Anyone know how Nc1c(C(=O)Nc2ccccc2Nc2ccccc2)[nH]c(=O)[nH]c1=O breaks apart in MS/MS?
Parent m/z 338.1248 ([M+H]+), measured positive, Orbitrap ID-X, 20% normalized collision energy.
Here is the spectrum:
# Peak m/z  Abundance [%]  Ion
320.1141  100  C17H14N5O2+
211.0866  31  C13H11N2O+
303.0877  14  C17H11N4O2+
185.1073  12  C12H13N2+
277.1082  4  C16H13N4O+
128.0453  3  C4H6N3O2+
154.0246  3  C5H4N3O3+
